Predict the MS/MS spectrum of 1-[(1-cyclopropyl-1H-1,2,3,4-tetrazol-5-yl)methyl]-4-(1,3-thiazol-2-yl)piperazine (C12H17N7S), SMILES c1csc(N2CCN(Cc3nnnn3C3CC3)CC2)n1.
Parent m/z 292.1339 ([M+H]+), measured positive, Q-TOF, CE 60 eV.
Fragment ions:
ABUNDANT at m/z 100.0222 127.0328 153.0485.
LESS ABUNDANT at m/z 80.0496 82.0651 101.0173 111.0014 113.0170.
Ion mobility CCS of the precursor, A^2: 163.4
